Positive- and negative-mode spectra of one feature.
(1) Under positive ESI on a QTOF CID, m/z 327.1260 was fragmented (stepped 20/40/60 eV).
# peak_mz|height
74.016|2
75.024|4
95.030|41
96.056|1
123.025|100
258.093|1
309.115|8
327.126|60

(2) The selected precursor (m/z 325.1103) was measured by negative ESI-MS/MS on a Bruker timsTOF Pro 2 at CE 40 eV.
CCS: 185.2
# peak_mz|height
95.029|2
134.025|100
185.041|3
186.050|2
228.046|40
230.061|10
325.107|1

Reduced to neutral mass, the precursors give 326.1187 from 327.1260 as [M+H]+; 326.1176 from 325.1103 as [M-H]-.
formula: C17H15FN4O2
fragments: from the [M+H]+ precursor, 309.115 C17H14FN4O+; 123.025 C7H4FO+; 95.030 C6H4F+
smiles: O=C(Nc1cccc(OCCn2cncn2)c1)c1cccc(F)c1
